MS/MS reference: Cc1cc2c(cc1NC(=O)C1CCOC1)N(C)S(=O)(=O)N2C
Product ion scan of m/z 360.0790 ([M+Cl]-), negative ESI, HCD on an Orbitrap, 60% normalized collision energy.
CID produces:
strong [> 30 %]: 244.1083 [C13H14N3O2-]; 162.1029 [C9H12N3-]; 260.1396 [C14H18N3O2-]; 85.0289 [C4H5O2-]
medium [5–30 %]: 230.1293 [C13H16N3O-]
